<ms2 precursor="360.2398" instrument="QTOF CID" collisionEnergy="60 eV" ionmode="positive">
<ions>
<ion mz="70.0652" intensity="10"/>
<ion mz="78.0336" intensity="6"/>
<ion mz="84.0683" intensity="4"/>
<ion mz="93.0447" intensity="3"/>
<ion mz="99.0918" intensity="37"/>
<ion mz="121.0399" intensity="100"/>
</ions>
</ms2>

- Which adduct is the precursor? [M+H]+
- Major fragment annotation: 121.0399 C6H5N2O+; 99.0918 C5H11N2+; 70.0652 C4H8N+
- Looking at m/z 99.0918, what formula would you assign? C5H11N2+
- What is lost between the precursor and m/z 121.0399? C13H25N3O
- Formula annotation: C19H29N5O2
- What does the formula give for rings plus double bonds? 8
- Elucidated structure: CC1CCCC(NC(=O)CN2CCN(C(=O)Nc3cccnc3)CC2)C1
